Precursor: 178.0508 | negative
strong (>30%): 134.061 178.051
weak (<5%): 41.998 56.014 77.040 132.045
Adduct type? [M-H]-. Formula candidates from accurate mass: C7H11F2NS (+0.3 ppm), C9H9NO3 (-0.9 ppm), C4H10ClN5O (+3.8 ppm). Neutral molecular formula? C9H9NO3. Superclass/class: Benzene and substituted derivatives / Benzoic acids and derivatives. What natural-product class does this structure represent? Amino acids and Peptides > Small peptides > Aminoacids. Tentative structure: O=C(O)CNC(=O)c1ccccc1. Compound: Hippuric acid. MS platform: Orbitrap ID-X, MSn scans merged into one pseudo-MS2. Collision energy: merged NCE 20/30/40/60.
